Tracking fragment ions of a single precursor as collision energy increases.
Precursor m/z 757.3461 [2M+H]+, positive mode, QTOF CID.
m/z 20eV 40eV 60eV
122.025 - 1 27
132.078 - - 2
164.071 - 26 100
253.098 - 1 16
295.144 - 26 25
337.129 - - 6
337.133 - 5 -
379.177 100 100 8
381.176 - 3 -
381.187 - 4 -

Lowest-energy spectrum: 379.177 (C21H23N4O3+) on top. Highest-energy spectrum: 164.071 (C9H10NO2+) on top.
1. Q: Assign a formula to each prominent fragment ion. 379.177 C21H23N4O3+, 295.144 C18H19N2O2+, 253.098 C15H13N2O2+, 164.071 C9H10NO2+, 122.025 C6H4NO2+
2. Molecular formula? C21H22N4O3
3. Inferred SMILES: Cc1nnc(C2Cc3ccccc3CN2C(=O)c2cncc(OC(C)C)c2)o1
